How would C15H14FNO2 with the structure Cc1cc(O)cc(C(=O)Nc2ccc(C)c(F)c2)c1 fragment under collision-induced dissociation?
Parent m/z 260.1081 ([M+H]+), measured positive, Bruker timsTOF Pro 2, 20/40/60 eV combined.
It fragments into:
135.045[100] C8H7O2+;
107.050[63] C7H7O+;
260.109[61] C15H15FNO2+;
77.039[49];
79.055[12];
109.065[10] C7H9O+;
124.056[9] C7H7FN+;
152.051[9] C8H7FNO+;
97.046[3] C6H6F+
